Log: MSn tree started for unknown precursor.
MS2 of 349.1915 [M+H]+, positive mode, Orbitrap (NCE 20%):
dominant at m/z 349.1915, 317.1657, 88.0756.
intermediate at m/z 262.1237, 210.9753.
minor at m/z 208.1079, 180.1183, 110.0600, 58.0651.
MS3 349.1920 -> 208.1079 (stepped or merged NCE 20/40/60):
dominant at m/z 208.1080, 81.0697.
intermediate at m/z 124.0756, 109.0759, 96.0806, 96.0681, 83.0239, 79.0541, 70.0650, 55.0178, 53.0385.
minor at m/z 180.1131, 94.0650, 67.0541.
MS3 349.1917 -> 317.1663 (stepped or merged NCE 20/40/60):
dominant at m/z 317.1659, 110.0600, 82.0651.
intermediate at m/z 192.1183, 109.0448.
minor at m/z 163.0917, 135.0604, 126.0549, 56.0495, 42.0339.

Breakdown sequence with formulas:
C19H26FN2O3+ -(CH4O)-> C18H22FN2O2+
{"formula": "C19H25FN2O3", "smiles": "COCCN1CC(C(=O)N2CCCC2Cc2cccc(F)c2)CC1=O"}
